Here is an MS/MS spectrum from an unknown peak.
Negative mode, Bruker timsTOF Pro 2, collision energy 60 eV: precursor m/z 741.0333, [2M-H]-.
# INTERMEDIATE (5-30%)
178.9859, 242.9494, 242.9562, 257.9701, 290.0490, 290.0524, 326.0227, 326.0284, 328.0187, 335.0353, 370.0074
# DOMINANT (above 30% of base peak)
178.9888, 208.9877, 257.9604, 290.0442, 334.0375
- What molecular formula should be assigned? C13H13ClF3NO4S
- Give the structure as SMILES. O=C(O)C1CCN(S(=O)(=O)c2cc(C(F)(F)F)ccc2Cl)CC1
- Identified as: 1-[2-chloro-5-(trifluoromethyl)benzenesulfonyl]piperidine-4-carboxylic acid
